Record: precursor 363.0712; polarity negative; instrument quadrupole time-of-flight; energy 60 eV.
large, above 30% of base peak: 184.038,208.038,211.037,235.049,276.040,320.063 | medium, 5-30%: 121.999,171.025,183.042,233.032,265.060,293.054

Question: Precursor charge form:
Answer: [M-H]-
Question: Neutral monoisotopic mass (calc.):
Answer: 364.0783
Question: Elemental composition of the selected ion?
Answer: C16H10F3N4O3-
Question: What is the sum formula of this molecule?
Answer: C16H11F3N4O3
Question: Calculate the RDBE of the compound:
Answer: 12
Question: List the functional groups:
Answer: benzene ring, pyrimidine, trifluoromethyl
Question: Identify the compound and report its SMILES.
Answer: Cn1c(=O)[nH]c(=O)c2nc(C=Cc3cccc(C(F)(F)F)c3)c(O)nc21
